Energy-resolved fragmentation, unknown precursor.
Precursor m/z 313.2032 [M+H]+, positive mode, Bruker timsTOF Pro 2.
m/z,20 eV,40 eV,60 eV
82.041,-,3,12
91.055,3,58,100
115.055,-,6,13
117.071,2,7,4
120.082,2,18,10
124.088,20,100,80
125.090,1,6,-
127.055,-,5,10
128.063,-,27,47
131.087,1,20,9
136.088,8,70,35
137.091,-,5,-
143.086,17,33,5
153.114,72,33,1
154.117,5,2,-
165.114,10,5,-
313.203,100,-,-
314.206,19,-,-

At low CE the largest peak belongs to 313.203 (C18H25N4O+); by high CE, 91.055 (C7H7+) is largest.
{"formula": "C18H24N4O", "smiles": "c1ccc(C(NCc2nnc3n2CCCC3)C2CCOC2)cc1", "name": "[(oxolan-3-yl)(phenyl)methyl]({5H,6H,7H,8H-[1,2,4]triazolo[4,3-a]pyridin-3-yl}methyl)amine"}
